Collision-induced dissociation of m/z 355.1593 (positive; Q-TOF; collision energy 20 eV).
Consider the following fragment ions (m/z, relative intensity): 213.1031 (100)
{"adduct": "[M+H]+", "candidate_formulas": "C19H22N4OS (+1.7 ppm), C10H22F4N4O5 (-1.7 ppm), C16H20F2N4O3 (+4.7 ppm), C13H22ClF3N6 (-7.4 ppm), C17H32Cl2OS (-8.7 ppm); 66 CHNOPSFCl formulas within 10 ppm", "formula": "C19H22N4OS", "rdbe": "11", "smiles": "Cc1nc(CNC(=O)c2cc(C)n(Cc3ccccn3)c2C)sc1C"}
